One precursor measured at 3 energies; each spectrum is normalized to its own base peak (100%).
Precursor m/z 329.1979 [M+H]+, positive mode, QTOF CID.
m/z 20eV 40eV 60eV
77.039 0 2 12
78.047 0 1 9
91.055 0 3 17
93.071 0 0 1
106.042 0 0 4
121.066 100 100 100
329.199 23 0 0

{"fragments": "121.066 C8H9O+, 91.055 C7H7+, 77.039 C6H5+", "formula": "C18H24N4O2", "smiles": "COc1ccc(CN2CCCN(c3nnc(C4CC4)o3)CC2)cc1"}
